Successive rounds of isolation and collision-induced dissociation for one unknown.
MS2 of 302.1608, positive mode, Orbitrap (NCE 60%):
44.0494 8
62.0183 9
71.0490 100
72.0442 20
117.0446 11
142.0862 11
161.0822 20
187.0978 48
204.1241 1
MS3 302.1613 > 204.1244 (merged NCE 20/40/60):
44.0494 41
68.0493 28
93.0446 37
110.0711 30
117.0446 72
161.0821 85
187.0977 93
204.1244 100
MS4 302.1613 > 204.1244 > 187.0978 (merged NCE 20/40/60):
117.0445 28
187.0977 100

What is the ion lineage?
C15H20N5O2+ -(C5H6O2)-> C10H14N5+ -(H3N)-> C10H11N4+
Question: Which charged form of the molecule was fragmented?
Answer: [M+H]+
Question: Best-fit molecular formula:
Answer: C15H19N5O2
Question: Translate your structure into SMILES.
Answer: N(CCNC(=O)C1CCCO1)c1cc(-n2cccc2)ncn1
